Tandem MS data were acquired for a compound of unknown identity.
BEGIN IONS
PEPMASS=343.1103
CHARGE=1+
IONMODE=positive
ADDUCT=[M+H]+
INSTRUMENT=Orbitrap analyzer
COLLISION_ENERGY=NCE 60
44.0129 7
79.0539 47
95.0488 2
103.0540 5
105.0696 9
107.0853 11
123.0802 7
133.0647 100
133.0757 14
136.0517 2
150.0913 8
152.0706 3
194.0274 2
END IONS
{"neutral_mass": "342.1038", "precursor_ion": "C18H19N2O3S+", "fragments": "133.0647 C9H9O+; 107.0853 C8H11+; 79.0539 C6H7+", "formula": "C18H18N2O3S", "rdbe": "11", "groups": "amide, aniline nitrogen, benzene ring", "name": "N-(2,3-dihydro-1,4-benzodioxin-6-ylcarbamothioyl)-4-ethylbenzamide", "smiles": "c1c(NC(=S)NC(=O)c2ccc(CC)cc2)ccc2c1OCCO2"}
